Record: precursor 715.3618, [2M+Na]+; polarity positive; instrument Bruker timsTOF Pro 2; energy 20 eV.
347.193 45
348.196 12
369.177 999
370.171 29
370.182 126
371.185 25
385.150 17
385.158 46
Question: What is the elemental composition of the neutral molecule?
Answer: C15H22N8O2
Question: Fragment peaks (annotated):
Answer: 369.177 C15H22N8NaO2+
